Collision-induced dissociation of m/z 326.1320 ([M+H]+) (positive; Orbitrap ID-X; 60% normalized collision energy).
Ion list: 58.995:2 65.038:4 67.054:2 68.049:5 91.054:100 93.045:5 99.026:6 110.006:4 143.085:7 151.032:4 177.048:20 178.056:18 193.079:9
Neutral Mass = 325.1249
Formula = C18H19N3OS
Rdbe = 11
Groups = amide; benzene ring; thiazole
Smiles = CC(C)c1nc(-n2cccc2)sc1C(=O)NCc1ccccc1
Name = N-BENZYL-4-(PROPAN-2-YL)-2-(1H-PYRROL-1-YL)-1,3-THIAZOLE-5-CARBOXAMIDE
